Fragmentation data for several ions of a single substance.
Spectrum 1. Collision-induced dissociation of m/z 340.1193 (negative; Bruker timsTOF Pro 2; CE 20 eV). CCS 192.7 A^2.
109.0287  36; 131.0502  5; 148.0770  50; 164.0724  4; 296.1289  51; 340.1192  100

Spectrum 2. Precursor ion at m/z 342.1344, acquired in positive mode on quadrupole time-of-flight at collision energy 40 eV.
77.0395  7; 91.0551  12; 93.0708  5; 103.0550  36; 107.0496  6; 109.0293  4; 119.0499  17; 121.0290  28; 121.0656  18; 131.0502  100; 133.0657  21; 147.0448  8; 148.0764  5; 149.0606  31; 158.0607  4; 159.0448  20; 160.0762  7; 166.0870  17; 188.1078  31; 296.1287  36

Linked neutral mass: 341.1266 from 340.1193 as [M-H]-, 341.1271 from 342.1344 as [M+H]+
Formula	C19H19NO5
Fragments	from the [M-H]- precursor, 296.1289 C18H18NO3-; 164.0724 C9H10NO2-; 148.0770 C9H10NO-; 131.0502 C9H7O-; 109.0287 C6H5O2-
Smiles	O=C(O)c1ccccc1CCC(=O)NCC1COc2ccccc2O1
